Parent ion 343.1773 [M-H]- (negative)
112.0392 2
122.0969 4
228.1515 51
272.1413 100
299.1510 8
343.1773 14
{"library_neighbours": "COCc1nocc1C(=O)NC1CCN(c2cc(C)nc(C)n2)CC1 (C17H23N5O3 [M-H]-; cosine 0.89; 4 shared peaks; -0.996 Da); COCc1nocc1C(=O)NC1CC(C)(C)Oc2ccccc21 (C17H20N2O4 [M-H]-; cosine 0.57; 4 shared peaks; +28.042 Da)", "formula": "C18H24N4O3", "fragments": "299.1510 C16H19N4O2-; 122.0969 C8H12N-", "rdbe": "9", "groups": "amide; methoxy; pyridine; piperidine", "smiles": "COCc1nocc1C(=O)NCCC1CCN(c2ccncc2)CC1", "instrument": "Bruker timsTOF Pro 2", "collision_energy": "20 eV", "ccs": "200.0"}
